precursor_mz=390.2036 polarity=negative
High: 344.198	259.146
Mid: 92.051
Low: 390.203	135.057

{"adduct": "[M+HCOO]-", "candidate_formulas": "C19H27N3O3 (+0.5 ppm), C16H28FN3O4 (-2.9 ppm), C14H28ClN7O (+2.9 ppm), C12H24FN9O2 (+4.9 ppm); 26 CHNOPSFCl formulas within 10 ppm", "formula": "C19H27N3O3", "precursor_ion": "C20H28N3O5-", "fragments": "344.198 C19H26N3O3-; 259.146 C15H19N2O2-; 135.057 C7H7N2O-; 92.051 C6H6N-", "smiles": "CC(C)NC(=O)Nc1cccc(C(=O)NC2(C)CCOC2C2CC2)c1", "instrument": "Bruker timsTOF Pro 2", "collision_energy": "20/40/60 eV combined", "ccs": "200.8"}
